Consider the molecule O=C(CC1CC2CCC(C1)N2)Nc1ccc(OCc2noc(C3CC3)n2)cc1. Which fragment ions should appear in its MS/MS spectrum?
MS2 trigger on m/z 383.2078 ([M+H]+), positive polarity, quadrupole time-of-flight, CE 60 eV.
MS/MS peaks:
| m/z | rel. int. |
|---|---|
| 123.056 | 100 |
| 81.070 | 76 |
| 93.070 | 75 |
| 79.054 | 67 |
| 91.054 | 65 |
| 152.107 | 65 |
| 124.112 | 58 |
| 77.038 | 54 |
| 109.065 | 43 |
| 109.101 | 36 |
| 67.054 | 29 |
| 110.097 | 29 |
